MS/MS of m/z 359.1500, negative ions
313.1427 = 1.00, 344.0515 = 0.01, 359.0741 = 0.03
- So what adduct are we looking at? [M+HCOO]-
- Possible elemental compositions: C19H22O4 (0.0 ppm), C14H25F3O2S (-3.0 ppm), C13H28Cl2N2O2 (-3.1 ppm); 19 CHNOPSFCl formulas within 5 ppm
- MolecularFormula: C19H22O4
- To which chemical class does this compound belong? Aryltetralin lignans
- Origin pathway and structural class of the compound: Shikimates and Phenylpropanoids > Lignans
- SMILES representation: COc1cc2c(cc1O)C(c1ccc(O)c(O)c1)C(C)C(C)C2
- What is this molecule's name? (+)-(7'S,8S,8'S)-3',4,4'-trihydroxy-5-methoxy-2,7'-cyclolignan
- Documented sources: Machilus robusta
- MS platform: Orbitrap ID-X
- CE: NCE 20
